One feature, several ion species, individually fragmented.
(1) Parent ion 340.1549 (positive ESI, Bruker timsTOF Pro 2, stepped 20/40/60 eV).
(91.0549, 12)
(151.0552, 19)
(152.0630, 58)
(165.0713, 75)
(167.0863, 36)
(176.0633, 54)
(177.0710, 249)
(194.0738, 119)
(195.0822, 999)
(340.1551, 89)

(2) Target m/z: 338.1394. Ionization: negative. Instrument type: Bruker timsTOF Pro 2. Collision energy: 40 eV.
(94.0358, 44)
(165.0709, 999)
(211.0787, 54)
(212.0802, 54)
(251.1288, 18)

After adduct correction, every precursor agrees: 339.1476 from 340.1549 as [M+H]+; 339.1467 from 338.1394 as [M-H]-.
Which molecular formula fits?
C20H21NO4
Can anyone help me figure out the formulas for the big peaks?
from the [M+H]+ precursor, 195.0822 C14H11O+, 194.0738 C14H10O+, 177.0710 C14H9+, 176.0633 C14H8+, 165.0713 C13H9+
Which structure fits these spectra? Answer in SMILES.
O1CCN(C(=O)c2ccccc2Cc2ccccc2)CC1CC(=O)O
